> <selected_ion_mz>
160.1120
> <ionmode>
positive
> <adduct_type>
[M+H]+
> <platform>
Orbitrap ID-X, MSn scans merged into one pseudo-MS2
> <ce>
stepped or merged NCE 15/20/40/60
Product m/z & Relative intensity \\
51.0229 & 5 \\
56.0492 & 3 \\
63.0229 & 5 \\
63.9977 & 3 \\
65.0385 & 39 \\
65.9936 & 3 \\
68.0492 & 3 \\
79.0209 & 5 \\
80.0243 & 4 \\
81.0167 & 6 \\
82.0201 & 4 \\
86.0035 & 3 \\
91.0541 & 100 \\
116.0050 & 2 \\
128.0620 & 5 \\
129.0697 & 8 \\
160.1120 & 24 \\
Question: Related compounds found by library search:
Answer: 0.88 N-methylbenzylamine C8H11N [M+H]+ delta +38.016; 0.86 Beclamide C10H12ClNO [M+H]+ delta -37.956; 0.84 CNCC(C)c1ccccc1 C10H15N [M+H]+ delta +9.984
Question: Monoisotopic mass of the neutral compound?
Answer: 159.1048
Question: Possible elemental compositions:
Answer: C11H13N (-0.5 ppm)
Question: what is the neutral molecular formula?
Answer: C11H13N
Question: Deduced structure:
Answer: c1cccc(CN(C)CC#C)c1
Question: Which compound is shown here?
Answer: pargyline
